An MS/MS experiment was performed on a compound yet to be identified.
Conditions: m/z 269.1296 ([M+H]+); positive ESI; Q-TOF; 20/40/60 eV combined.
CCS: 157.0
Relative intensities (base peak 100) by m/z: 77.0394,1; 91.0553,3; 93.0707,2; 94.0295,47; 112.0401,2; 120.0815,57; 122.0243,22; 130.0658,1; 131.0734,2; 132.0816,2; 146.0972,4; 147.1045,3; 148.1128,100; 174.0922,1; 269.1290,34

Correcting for [M+H]+, the parent compound comes out at 269.1296 - 1.0073 = 268.1223 Da.
Considering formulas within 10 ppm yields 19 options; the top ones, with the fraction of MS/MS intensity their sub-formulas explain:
C13H17FN2O3 0.0 ppm, 100%
C16H16N2O2 +4.3 ppm, 100%
C11H17ClN6 +7.5 ppm, 90%
C13H20N2O2S -8.3 ppm, 100%
Fragment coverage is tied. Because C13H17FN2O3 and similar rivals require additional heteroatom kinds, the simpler C16H16N2O2 is chosen (+4.3 ppm; RDBE 10).
The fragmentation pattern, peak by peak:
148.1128 C10H14N+, loss of C6H3NO2
146.0972 C10H12N+, loss of C6H5NO2
122.0243 C6H4NO2+, loss of C10H13N
120.0815 C8H10N+, loss of C8H7NO2
94.0295 C5H4NO+, loss of C11H13NO
Which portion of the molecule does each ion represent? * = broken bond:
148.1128 *N1CCCc2ccc(C)cc21
146.0972 *N1CCCc2ccc(C)cc21
122.0243 *C(=O)c1ncccc1O
94.0295 *c1ncccc1O
The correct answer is 2-(7-methyl-1,2,3,4-tetrahydroquinoline-1-carbonyl)pyridin-3-ol, C16H16N2O2, SMILES Cc1ccc2c(c1)N(C(=O)c1ncccc1O)CCC2.
